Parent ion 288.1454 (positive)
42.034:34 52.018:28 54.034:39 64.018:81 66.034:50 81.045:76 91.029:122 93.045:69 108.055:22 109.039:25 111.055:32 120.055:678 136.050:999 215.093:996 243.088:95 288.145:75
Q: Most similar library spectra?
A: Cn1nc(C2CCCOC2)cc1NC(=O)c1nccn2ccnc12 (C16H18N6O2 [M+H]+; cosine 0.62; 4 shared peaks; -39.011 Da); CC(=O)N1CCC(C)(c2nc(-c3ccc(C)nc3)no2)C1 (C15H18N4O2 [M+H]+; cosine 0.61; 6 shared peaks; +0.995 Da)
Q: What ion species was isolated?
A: [M+H]+
Q: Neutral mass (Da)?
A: 287.1382
Q: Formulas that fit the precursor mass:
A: C10H22FNO7 (+0.3 ppm), C14H17N5O2 (-0.4 ppm), C11H18FN5O3 (-4.3 ppm); 10 CHNOPSFCl formulas within 5 ppm
Q: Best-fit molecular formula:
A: C14H17N5O2
Q: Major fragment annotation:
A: 243.088 C12H11N4O2+, 215.093 C11H11N4O+, 120.055 C6H6N3+
Q: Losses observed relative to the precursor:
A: C2H7N (dimethylamine or ethylamine) to 243.088
Q: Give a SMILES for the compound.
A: CN(C)C(=O)C1CCCN1C(=O)c1nccn2ccnc12
Q: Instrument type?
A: Orbitrap ID-X, MSn scans merged into one pseudo-MS2
Q: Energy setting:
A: stepped or merged NCE 20/30/40/60
